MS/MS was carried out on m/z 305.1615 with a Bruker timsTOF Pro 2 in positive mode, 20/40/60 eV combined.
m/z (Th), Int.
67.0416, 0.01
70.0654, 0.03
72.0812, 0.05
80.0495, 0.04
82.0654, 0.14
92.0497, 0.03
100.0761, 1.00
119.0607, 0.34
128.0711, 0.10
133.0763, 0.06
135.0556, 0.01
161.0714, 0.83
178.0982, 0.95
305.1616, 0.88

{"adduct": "[M+H]+", "formula": "C15H20N4O3", "smiles": "CC1OCCNC1C(=O)NCCn1c(=O)[nH]c2ccccc21"}
